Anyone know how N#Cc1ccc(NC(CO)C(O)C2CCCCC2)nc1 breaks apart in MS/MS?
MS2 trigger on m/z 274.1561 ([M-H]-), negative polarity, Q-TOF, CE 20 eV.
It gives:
117.046(68) | 118.043(39) |
144.057(999) | 226.135(111) |
274.157(601)
Ion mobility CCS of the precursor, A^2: 169.2
